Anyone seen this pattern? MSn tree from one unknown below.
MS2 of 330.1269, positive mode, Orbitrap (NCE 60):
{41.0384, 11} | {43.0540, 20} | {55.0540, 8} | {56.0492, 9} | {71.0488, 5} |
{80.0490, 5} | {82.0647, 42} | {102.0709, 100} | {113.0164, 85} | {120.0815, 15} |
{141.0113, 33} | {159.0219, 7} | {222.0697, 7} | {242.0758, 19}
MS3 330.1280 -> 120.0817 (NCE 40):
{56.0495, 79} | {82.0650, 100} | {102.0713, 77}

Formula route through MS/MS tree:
C14H21FN3O3S+ -(C9H10N2O2S)-> C5H11FNO+
ADDUCT	[M+H]+
FORMULA	C14H20FN3O3S
SMILES	CC(C)C(=O)Nc1nc(CC(=O)N2CC(F)CC2CO)cs1
